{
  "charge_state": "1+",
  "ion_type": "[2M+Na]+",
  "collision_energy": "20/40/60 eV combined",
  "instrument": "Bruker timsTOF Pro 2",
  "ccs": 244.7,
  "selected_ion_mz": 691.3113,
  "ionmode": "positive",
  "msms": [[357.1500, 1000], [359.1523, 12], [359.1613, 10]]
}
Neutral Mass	334.1605
Formula	C17H20F2N4O
Precursor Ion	C34H40F4N8NaO2+
Fragments	357.1500 C17H20F2N4NaO+
Rdbe	9
